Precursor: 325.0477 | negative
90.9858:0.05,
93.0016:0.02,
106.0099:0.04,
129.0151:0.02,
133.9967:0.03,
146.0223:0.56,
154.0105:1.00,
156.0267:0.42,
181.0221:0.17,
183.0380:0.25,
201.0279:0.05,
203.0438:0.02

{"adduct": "[M-H]-", "candidate_formulas": "C11H13F3N2O4S (+0.5 ppm), C8H18Cl2F2N4OS (+1.0 ppm), C18H15O2PS (+5.9 ppm), C21H10O4 (-9.0 ppm), C15H13F2O4P (+9.3 ppm); 102 CHNOPSFCl formulas within 10 ppm", "formula": "C11H13F3N2O4S", "smiles": "COCCS(=O)(=O)NCC(=O)Nc1ccc(F)c(F)c1F", "instrument": "Bruker timsTOF Pro 2", "collision_energy": "40 eV", "ccs": "161.7"}
